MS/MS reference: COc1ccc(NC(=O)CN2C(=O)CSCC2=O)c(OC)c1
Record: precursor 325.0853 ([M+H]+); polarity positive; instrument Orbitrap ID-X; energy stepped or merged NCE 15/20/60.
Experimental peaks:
{"peak_list": {"61.010": [5, "C2H5S+"],"88.021": [92, "C3H6NS+"],"116.016": [55, "C4H6NOS+"],"139.063": [15, "C7H9NO2+"],"144.011": [50, "C5H6NO2S+"],"154.086": [100, "C8H12NO2+"],"172.006": [52, "C6H6NO3S+"],"325.085": [12, "C14H17N2O5S+"]}}
